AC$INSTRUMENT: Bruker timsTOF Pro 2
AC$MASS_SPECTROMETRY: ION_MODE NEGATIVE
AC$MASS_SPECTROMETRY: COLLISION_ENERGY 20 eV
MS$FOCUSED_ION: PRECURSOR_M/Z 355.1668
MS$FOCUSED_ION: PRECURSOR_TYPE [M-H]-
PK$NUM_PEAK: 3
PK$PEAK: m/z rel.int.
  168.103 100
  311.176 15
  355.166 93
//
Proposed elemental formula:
C20H24N2O4
Neutral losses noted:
CO2 (carbon dioxide) to 311.176
Connectivity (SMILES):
CN1C(=O)CC(C(=O)N2C(C(=O)O)CC3CCCCC32)c2ccccc21
